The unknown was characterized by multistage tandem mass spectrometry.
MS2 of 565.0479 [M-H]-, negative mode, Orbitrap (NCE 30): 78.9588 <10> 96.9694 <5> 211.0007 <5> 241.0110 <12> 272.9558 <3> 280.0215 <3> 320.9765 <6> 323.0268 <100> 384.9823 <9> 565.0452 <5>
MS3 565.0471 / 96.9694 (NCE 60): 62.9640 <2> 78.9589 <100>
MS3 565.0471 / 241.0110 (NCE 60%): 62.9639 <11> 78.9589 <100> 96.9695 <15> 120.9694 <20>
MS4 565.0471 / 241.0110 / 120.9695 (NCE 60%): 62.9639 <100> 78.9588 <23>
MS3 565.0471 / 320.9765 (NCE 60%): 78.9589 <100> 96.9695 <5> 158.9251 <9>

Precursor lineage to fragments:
C15H23N2O17P2-, minus C15H21N2O13P gives H2O4P-
Formula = C15H24N2O17P2
Np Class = Carbohydrates / Aminosugars and aminoglycosides / Aminosugars
Smiles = O=c1ccn(C2OC(COP(=O)(O)OP(=O)(O)OC3OC(CO)C(O)C(O)C3O)C(O)C2O)c(=O)[nH]1
Name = UDP-D-glucose
